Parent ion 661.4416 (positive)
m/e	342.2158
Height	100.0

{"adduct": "[2M+Na]+", "formula": "C18H29N3O2", "precursor_ion": "C36H58N6NaO4+", "instrument": "Bruker timsTOF Pro 2", "collision_energy": "stepped 20/40/60 eV", "ccs": "249.7"}
